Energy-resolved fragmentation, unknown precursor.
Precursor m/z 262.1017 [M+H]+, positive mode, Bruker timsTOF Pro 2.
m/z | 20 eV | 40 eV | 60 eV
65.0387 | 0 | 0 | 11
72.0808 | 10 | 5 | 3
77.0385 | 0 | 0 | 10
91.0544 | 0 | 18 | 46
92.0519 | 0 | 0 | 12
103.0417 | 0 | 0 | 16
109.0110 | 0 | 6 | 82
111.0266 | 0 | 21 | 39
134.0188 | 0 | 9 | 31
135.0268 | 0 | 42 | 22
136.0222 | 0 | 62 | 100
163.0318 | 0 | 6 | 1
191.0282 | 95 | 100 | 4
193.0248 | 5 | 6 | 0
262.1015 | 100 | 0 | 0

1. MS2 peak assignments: 191.0282 C9H7N2OS+
2. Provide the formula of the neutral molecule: C13H15N3OS
3. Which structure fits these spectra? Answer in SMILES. Cc1ccc(-c2cc(C(=O)N3CCCC3)n[nH]2)s1
